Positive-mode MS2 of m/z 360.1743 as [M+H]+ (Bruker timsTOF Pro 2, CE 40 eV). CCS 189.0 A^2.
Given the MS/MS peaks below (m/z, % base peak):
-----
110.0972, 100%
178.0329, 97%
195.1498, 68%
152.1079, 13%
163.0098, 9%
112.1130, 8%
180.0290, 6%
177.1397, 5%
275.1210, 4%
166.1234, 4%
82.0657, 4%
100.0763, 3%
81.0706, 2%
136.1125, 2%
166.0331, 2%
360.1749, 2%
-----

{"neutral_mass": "359.1667", "precursor_ion": "C19H26N3O2S+", "fragments": "195.1498 C11H19N2O+, 178.0329 C9H8NOS+, 110.0972 C7H12N+", "formula": "C19H25N3O2S", "rdbe": "9", "groups": "lactam, methoxy, tertiary amine, benzene ring, thiazole", "smiles": "COc1ccc2nc(CN3CCCC(N4CCCC4=O)CC3)sc2c1"}
